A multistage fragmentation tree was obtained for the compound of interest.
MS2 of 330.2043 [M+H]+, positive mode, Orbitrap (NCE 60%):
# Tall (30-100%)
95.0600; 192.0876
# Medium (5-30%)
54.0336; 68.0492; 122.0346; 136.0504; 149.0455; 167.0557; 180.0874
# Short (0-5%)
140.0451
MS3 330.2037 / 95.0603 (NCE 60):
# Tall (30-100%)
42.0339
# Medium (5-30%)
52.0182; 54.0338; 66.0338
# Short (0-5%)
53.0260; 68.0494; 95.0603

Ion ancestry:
C16H24N7O+, minus C11H17N5O gives C5H7N2+
Which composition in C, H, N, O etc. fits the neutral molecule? C16H23N7O. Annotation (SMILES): COc1nc(N(C)Cc2cnn(C)c2)nc2c1cnn2C(C)(C)C.
